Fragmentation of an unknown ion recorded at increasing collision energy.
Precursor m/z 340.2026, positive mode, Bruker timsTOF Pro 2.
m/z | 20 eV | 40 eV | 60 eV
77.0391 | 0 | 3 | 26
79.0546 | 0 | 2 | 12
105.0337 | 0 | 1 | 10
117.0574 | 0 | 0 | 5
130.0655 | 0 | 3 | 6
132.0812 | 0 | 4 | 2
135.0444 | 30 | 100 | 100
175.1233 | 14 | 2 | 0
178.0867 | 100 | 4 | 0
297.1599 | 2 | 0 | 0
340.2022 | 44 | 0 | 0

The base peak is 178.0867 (C10H12NO2+) when the collision energy is low and 135.0444 (C8H7O2+) when it is high.
Q: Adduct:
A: [M+H]+
Q: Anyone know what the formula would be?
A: C20H25N3O2
Q: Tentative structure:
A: CN(Cc1cccc2c1OCO2)CC1CCN(C)C1c1cccnc1
Q: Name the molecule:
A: [(1,3-dioxaindan-4-yl)methyl](methyl){[(2R,3S)-1-methyl-2-(pyridin-3-yl)pyrrolidin-3-yl]methyl}amine
